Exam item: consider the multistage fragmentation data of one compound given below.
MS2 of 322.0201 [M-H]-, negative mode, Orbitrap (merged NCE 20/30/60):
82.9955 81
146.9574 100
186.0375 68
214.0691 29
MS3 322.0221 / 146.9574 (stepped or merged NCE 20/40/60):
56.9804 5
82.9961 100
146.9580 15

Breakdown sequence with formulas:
C14H12NO4S2-, minus C10H9NO2 gives C4H3O2S2-
FORMULA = C14H13NO4S2
SMILES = O=C(O)c1sccc1S(=O)(=O)N1CCCc2ccccc21
